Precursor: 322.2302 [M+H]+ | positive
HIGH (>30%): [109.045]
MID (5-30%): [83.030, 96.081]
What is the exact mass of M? 321.2216
Possible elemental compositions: C16H33FNO2P (-1.2 ppm), C18H28FN3O (+4.0 ppm), C15H32FN3OS (-6.5 ppm), C17H36ClNS (-8.6 ppm); 12 CHNOPSFCl formulas within 10 ppm
Empirical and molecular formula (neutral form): C18H28FN3O
Structural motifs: amide, secondary amine, tertiary amine, benzene ring, piperidine, aryl fluoride
Which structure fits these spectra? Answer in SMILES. CN(C)C(=O)CN1CCC(NC(CC)c2ccccc2F)CC1
Which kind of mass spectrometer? Bruker timsTOF Pro 2
Collision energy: 60 eV
Collision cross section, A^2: 175.8
